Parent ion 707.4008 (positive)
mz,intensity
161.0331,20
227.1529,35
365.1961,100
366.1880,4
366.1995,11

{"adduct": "[2M+Na]+", "formula": "C19H26N4O2", "fragments": "227.1529 C13H20N2Na+, 161.0331 C6H6N2NaO2+", "groups": "tertiary amine; urea; benzene ring; piperazine", "name": "4-benzyl-3,3-dimethyl-N-[(3-methyl-1,2-oxazol-5-yl)methyl]piperazine-1-carboxamide", "smiles": "Cc1cc(CNC(=O)N2CCN(Cc3ccccc3)C(C)(C)C2)on1", "instrument": "Bruker timsTOF Pro 2", "collision_energy": "60 eV", "ccs": "274.9"}
